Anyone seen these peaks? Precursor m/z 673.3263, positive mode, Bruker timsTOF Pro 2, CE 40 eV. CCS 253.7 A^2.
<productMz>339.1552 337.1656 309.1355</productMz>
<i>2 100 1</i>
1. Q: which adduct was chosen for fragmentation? [2M+H]+
2. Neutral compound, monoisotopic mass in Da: 336.1586
3. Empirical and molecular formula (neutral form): C19H20N4O2
4. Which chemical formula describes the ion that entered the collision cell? C38H41N8O4+
5. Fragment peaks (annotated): 337.1656 C19H21N4O2+
6. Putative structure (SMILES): CCn1cnnc1-c1cccc(NC(=O)Cc2ccccc2OC)c1
